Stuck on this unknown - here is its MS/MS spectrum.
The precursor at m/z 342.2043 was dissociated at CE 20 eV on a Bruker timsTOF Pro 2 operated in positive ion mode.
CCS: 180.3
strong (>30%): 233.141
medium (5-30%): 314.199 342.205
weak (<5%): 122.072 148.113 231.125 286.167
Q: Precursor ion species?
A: [M+H]+
Q: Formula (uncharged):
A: C17H23N7O
Q: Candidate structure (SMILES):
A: CNc1nc(C)cc(C(=O)N2CCCC2Cn2cc(C3CC3)nn2)n1
